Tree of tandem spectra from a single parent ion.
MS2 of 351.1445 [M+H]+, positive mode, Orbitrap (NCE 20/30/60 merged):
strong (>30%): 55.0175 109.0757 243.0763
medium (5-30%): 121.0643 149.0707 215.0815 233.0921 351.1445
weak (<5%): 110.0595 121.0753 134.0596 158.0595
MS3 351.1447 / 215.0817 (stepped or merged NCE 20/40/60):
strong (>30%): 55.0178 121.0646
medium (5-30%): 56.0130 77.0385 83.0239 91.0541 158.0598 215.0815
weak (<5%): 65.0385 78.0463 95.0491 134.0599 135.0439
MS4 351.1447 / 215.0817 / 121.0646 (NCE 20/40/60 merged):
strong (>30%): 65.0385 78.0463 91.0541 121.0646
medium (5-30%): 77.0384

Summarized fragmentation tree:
C19H19N4O3+, minus C7H8N2O gives C12H11N2O2+
formula	C19H18N4O3
smiles	COc1ccc(-c2cc(=O)n(CC(=O)Nc3cccc(C)n3)cn2)cc1
